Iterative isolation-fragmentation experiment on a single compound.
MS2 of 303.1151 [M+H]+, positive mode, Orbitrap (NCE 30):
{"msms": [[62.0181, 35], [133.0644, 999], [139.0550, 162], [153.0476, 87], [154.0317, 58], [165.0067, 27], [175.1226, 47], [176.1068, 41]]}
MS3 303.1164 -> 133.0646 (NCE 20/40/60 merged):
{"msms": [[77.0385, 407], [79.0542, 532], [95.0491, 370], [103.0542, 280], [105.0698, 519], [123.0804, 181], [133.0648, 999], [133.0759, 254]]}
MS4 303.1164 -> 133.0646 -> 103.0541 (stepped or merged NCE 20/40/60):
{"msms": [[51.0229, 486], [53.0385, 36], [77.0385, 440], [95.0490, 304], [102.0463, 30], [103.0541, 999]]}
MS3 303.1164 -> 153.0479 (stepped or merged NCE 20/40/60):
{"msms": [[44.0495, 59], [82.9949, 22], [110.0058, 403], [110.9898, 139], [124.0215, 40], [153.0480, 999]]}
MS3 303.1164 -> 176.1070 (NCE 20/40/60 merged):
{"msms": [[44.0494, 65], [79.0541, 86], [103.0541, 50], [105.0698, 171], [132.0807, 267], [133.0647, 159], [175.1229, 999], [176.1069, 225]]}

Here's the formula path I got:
C16H19N2O2S+ -(C7H10N2OS)-> C9H9O+ -(CH2O)-> C8H7+
C16H19N2O2S+ -(C9H10O2)-> C7H9N2S+
C16H19N2O2S+ -(C5H5NOS)-> C11H14NO+
1. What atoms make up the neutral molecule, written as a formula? C16H18N2O2S
2. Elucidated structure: Cc1ccc(C(=O)NCCNC(=O)c2cccs2)cc1C
